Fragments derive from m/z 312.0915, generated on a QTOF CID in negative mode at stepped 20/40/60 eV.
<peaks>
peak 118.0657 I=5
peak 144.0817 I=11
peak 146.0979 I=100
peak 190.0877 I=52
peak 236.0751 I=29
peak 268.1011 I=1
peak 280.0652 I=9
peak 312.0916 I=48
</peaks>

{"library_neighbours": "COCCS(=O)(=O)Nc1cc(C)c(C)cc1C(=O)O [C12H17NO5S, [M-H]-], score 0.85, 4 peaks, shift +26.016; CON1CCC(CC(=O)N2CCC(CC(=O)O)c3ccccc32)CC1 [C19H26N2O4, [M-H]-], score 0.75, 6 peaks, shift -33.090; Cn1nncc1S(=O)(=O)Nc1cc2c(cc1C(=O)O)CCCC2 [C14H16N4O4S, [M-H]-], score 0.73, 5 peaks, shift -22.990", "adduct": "[M-H]-", "candidate_formulas": "C14H19NO5S (+1.2 ppm), C14H17ClFN3O2 (-1.8 ppm), C10H18F2N3O4P (-4.9 ppm); 46 CHNOPSFCl formulas within 10 ppm", "formula": "C14H19NO5S", "smiles": "C1CCCc2cc(C(=O)O)c(NS(=O)(=O)CCOC)cc21"}
